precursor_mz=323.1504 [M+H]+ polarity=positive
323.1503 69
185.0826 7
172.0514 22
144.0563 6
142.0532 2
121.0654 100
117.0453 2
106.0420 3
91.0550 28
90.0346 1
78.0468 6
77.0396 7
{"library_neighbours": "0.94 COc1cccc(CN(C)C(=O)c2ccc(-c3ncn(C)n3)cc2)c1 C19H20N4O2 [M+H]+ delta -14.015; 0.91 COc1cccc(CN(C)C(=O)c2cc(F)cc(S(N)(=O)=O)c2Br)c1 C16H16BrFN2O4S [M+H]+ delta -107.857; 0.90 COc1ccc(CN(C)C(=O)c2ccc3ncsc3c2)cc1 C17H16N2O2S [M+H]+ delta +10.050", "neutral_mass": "322.1430", "formula": "C18H18N4O2", "rdbe": "12", "smiles": "n1cnc(-c2ccc(C(=O)N(C)Cc3cccc(OC)c3)cc2)[nH]1", "instrument": "Bruker timsTOF Pro 2", "collision_energy": "20/40/60 eV combined", "ccs": "182.0"}
